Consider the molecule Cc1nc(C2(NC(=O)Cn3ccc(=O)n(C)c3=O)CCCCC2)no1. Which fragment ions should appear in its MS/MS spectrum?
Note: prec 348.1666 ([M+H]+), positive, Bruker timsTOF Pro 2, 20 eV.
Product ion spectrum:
348.166 <14%> C16H22N5O4+
306.157 <6%> C14H20N5O3+
184.073 <37%> C7H10N3O3+
182.130 <5%> C9H16N3O+
167.046 <100%> C7H7N2O3+
165.103 <28%> C9H13N2O+
139.051 <26%> C6H7N2O2+
123.093 <40%> C7H11N2+
98.097 <6%> C6H12N+
82.029 <3%>
81.071 <4%> C6H9+
Ion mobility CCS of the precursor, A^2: 177.8
